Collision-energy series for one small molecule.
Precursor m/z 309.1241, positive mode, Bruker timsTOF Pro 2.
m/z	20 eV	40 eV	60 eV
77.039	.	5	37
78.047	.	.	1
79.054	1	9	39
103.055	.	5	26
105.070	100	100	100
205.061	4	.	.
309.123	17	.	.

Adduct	[M+H-H2O]+
Fragments	105.070 C8H9+; 103.055 C8H7+; 79.054 C6H7+; 77.039 C6H5+
Formula	C18H18N2O4
Smiles	Cc1ccc(Cn2cccc(NC(=O)C3CC3C(=O)O)c2=O)cc1
